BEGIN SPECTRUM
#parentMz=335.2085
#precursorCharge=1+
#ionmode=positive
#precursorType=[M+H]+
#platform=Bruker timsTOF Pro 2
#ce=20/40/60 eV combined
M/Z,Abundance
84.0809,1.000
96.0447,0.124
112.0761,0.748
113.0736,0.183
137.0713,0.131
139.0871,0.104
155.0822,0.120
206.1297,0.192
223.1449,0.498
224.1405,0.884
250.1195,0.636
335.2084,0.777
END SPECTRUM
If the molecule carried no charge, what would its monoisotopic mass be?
334.2005
Formula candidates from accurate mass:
C17H26N4O3 (+2.2 ppm), C12H27ClN8O (+4.8 ppm), C12H26F4N4O2 (+6.1 ppm); 20 CHNOPSFCl formulas within 10 ppm
Molecular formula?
C17H26N4O3
Major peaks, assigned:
250.1195 C12H16N3O3+, 224.1405 C11H18N3O2+, 223.1449 C12H19N2O2+, 112.0761 C6H10NO+, 84.0809 C5H10N+
Is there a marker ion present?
84.0809 = tetrahydropyridinium (piperidine type)
SMILES:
Cc1cc(CNC(=O)C2CCCN(C(=O)NC3CCCC3)C2)no1
Best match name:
N1-cyclopentyl-N3-[(5-methyl-1,2-oxazol-3-yl)methyl]piperidine-1,3-dicarboxamide
